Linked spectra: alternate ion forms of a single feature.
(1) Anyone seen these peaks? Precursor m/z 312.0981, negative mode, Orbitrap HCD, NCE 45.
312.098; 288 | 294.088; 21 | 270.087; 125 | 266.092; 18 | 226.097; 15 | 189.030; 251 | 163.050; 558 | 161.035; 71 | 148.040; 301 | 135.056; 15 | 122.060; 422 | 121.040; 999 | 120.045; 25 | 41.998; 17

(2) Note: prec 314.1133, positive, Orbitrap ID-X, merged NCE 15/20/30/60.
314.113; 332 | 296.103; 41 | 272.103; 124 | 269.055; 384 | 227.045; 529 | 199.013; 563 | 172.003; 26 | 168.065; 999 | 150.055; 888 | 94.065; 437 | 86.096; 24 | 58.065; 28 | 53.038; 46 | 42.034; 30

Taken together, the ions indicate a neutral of 313.1054 from 312.0981 as [M-H]-; 313.1060 from 314.1133 as [M+H]+.
FORMULA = C16H15N3O4
FRAGMENTS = from the [M+H]+ precursor, 296.103 C16H14N3O3+; 272.103 C14H14N3O3+; 269.055 C14H9N2O4+; 150.055 C8H8NO2+; 94.065 C6H8N+
SMILES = Cc1cc(C)c(C(=O)Nc2ccc3c(c2)NC(=O)CO3)c(=O)[nH]1
